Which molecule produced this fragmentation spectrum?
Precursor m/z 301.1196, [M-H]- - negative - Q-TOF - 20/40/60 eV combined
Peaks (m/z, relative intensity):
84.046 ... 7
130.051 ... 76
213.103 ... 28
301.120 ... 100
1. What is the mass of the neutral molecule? 302.1267
2. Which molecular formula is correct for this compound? C16H18N2O4
3. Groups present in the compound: carboxylic acid; amide; benzene ring; indole; morpholine
4. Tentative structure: O=C(O)C1CN(C(=O)CCc2c[nH]c3ccccc23)CCO1
